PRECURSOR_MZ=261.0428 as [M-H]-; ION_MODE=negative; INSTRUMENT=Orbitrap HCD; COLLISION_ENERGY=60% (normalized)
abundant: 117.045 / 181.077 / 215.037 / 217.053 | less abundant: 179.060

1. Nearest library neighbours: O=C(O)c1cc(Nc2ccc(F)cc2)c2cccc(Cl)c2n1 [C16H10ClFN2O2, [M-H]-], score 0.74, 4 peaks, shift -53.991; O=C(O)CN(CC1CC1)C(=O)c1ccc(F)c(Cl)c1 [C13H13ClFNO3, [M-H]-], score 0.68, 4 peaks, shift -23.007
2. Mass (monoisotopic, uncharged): 262.0509
3. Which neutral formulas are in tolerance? C9H9F3N4S (+0.3 ppm), C12H11N2O3P (-2.5 ppm), C6H8ClFN8O (+2.7 ppm), C13H11ClN2O2 (-3.2 ppm), C5H13Cl2FN6O (-4.3 ppm); 19 CHNOPSFCl formulas within 5 ppm
4. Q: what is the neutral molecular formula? C13H11ClN2O2
5. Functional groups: carboxylic acid; aniline nitrogen; benzene ring; pyridine; aryl chloride
6. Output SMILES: N(c1cccc(Cl)c1C)c1ncccc1C(=O)O
7. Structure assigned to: Clonixin
